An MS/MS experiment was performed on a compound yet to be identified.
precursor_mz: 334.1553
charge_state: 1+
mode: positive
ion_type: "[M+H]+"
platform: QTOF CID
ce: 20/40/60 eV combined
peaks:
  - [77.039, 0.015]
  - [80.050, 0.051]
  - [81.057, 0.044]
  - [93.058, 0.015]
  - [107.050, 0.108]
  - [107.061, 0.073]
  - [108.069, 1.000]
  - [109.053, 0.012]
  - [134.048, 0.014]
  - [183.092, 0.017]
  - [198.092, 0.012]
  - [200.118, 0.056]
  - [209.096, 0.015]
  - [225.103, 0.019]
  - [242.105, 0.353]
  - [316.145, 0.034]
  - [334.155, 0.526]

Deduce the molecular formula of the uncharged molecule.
C20H19N3O2
2D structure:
n1ccccc1CNc1ccc(NC(=O)Cc2cccc(O)c2)cc1
What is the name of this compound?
2-(3-hydroxyphenyl)-N-(4-{[(pyridin-2-yl)methyl]amino}phenyl)acetamide
